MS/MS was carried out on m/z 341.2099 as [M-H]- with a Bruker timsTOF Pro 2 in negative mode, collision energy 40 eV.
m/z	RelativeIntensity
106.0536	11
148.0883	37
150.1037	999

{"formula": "C18H26N6O", "fragments": "150.1037 C8H12N3-, 148.0883 C8H10N3-", "groups": "urea, piperidine, imidazole, pyrazole", "smiles": "c1cn(C2CCCC2)nc1CNC(=O)N1CCCCC1c1ncc[nH]1"}
